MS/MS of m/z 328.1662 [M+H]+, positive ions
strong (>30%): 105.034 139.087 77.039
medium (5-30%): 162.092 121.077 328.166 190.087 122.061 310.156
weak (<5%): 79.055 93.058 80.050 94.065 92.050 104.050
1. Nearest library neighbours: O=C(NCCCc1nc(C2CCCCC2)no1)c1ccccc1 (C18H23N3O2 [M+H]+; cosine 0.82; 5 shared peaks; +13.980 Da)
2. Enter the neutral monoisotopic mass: 327.1583
3. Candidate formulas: C18H21N3O3 (+1.9 ppm), C13H22ClN7O (+4.5 ppm), C9H26N7O2PS (-5.2 ppm), C10H26ClN7OS (-5.8 ppm), C13H30ClN3S2 (+6.0 ppm); 36 CHNOPSFCl formulas within 10 ppm
4. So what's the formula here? C18H21N3O3
5. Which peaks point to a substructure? 105.034 = benzoyl, 77.039 = phenyl
6. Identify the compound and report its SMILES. CCC(NC(=O)c1ccccc1)C(=O)NCc1cccc(CO)n1
7. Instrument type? Bruker timsTOF Pro 2
8. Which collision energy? 20/40/60 eV combined
9. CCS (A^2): 176.3
